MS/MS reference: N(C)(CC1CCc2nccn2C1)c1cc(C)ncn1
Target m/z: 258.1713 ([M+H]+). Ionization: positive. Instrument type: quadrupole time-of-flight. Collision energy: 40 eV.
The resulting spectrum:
135.0923:999[C8H11N2+] 136.0877:879[C7H10N3+] 176.1190:212[C10H14N3+] 124.0873:190[C6H10N3+] 120.0683:166[C7H8N2+] 119.0608:135[C7H7N2+] 81.0450:118[C4H5N2+] 133.0764:117[C8H9N2+] 121.0755:84[C7H9N2+] 258.1717:66[C14H20N5+] 93.0453:66[C5H5N2+] 95.0603:65[C5H7N2+]
Ion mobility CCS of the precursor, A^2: 160.9
